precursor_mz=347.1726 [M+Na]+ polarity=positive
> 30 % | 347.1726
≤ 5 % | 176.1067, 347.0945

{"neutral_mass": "324.1838", "formula": "C20H24N2O2", "smiles": "CCC(=O)N(CCN(C(=O)CC)c1ccccc1)c1ccccc1", "instrument": "Orbitrap ID-X", "collision_energy": "20% (normalized)"}
